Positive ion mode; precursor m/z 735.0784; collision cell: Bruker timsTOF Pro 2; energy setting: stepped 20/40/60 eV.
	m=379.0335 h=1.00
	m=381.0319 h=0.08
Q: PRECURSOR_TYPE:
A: [2M+Na]+
Q: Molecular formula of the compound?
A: C15H11F3N2O3S
Q: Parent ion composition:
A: C30H22F6N4NaO6S2+
Q: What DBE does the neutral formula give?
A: 10
